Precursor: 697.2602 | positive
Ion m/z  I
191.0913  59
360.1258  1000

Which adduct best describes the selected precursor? [2M+Na]+. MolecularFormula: C15H17F2N5O2. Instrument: Bruker timsTOF Pro 2. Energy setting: stepped 20/40/60 eV. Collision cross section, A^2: 242.3.
